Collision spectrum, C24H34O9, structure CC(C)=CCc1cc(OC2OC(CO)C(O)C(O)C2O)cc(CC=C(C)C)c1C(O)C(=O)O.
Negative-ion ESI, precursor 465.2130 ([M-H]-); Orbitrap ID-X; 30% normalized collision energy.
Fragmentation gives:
mz 59.0138 intensity 1.000 "C2H3O2-" | mz 71.0138 intensity 0.432 "C3H3O2-" | mz 72.9931 intensity 0.067 "C2HO3-" | mz 85.0295 intensity 0.050 "C4H5O2-" | mz 89.0244 intensity 0.425 "C3H5O3-" | mz 95.0139 intensity 0.036 "C5H3O2-" | mz 101.0245 intensity 0.417 "C4H5O3-" | mz 113.0245 intensity 0.197 "C5H5O3-" | mz 119.0351 intensity 0.117 "C4H7O4-" | mz 241.1591 intensity 0.058 "C17H21O-" | mz 259.1693 intensity 0.268 | mz 285.1485 intensity 0.268 "C18H21O3-"
